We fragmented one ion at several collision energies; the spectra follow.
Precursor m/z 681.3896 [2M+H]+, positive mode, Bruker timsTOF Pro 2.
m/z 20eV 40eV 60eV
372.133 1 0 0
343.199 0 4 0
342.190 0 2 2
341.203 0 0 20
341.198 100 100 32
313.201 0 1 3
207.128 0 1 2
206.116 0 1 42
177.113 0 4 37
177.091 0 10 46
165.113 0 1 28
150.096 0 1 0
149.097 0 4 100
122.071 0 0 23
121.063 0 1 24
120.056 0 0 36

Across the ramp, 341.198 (C19H25N4O2+) is the base peak at the low end and 149.097 (C10H13O+) at the high end.
- What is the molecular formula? C19H24N4O2
- Report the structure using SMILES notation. Cc1cc(C)c(OCC(=O)N2CCN(c3cnccn3)CC2)c(C)c1
